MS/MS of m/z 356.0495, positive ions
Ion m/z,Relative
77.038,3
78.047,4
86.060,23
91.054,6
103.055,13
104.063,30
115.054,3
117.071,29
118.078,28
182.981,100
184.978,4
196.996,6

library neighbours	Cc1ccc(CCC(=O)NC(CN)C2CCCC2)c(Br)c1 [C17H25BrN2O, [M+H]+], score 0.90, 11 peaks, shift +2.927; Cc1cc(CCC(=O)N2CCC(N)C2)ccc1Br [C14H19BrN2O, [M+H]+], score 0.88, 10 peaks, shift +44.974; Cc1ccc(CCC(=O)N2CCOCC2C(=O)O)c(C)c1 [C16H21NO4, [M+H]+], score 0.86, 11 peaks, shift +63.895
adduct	[M+H]+
formula	C15H18BrNO4
fragments	196.996 C9H10Br+; 182.981 C8H8Br+; 118.078 C9H10+; 117.071 C9H9+; 104.063 C8H8+; 103.055 C8H7+; 91.054 C7H7+; 86.060 C4H8NO+
smiles	Cc1cc(CCC(=O)N2CCOC(C(=O)O)C2)ccc1Br
name	4-[3-(4-bromo-3-methylphenyl)propanoyl]morpholine-2-carboxylic acid
instrument	Bruker timsTOF Pro 2
collision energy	60 eV
ccs	172.6
